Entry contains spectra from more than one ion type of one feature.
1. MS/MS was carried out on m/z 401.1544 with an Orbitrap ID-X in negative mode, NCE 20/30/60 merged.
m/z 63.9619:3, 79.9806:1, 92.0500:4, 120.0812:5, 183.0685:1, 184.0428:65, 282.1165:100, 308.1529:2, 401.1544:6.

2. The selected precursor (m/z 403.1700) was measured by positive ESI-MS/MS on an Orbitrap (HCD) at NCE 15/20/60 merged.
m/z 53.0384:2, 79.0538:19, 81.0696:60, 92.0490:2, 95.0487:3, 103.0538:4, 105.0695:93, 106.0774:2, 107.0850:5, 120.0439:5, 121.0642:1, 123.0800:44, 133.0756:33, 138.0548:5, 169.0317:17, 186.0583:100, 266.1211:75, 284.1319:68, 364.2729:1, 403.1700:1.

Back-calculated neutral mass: 402.1617 from 401.1544 as [M-H]-; 402.1627 from 403.1700 as [M+H]+.
What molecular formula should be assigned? C21H26N2O4S. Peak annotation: from the [M-H]- precursor, 282.1165 C14H20NO3S-, 184.0428 C8H10NO2S-, 120.0812 C8H10N-, 92.0500 C6H6N-. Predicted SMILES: Cc1ccc(C)c(S(=O)(=O)NC2CCCC(OC(=O)Nc3ccccc3)C2)c1.
